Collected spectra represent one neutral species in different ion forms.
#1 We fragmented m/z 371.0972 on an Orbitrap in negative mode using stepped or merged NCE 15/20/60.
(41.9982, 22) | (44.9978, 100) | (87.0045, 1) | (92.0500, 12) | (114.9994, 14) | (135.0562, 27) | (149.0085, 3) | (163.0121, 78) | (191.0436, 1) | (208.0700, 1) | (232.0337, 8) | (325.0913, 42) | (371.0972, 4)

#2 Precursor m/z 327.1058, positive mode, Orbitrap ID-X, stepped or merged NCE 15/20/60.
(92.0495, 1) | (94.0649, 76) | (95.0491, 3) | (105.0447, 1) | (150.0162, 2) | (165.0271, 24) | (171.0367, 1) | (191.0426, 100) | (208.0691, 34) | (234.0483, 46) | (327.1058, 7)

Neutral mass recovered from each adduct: 326.0990 from 371.0972 as [M+HCOO]-, 326.0985 from 327.1058 as [M+H]+.
{"formula": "C14H13F3N4O2", "fragments": "from the [M+H]+ precursor, 234.0483 C8H7F3N3O2+, 208.0691 C7H9F3N3O+, 191.0426 C7H6F3N2O+, 165.0271 C5H4F3N2O+, 94.0649 C6H8N+", "smiles": "O=C(NCCn1nc(C(F)(F)F)ccc1=O)Nc1ccccc1"}
